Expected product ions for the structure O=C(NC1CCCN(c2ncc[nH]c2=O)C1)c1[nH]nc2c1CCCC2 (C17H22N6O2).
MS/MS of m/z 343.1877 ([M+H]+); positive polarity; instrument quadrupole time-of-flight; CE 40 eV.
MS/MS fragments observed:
strong (>30%): 124.0510 149.0714 150.0671 178.0980
medium (5-30%): 232.1449
weak (<5%): 97.0397 112.0509 137.0713 148.0873 161.0709
Ion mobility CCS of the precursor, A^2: 183.4
